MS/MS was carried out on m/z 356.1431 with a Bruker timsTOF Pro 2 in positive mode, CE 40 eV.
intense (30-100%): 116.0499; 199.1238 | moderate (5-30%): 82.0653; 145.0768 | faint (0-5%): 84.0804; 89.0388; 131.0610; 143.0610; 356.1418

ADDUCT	[M+H]+
CANDIDATE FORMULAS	C19H21N3O2S (+1.1 ppm), C10H21F4N3O6 (-2.3 ppm), C12H23F5NO3P (+6.3 ppm), C16H17N7O3 (-9.8 ppm); 72 CHNOPSFCl formulas within 10 ppm
FORMULA	C19H21N3O2S
NAME	N-{1-[(3-cyanophenyl)methyl]piperidin-4-yl}benzenesulfonamide
SMILES	N#Cc1cccc(CN2CCC(NS(=O)(=O)c3ccccc3)CC2)c1
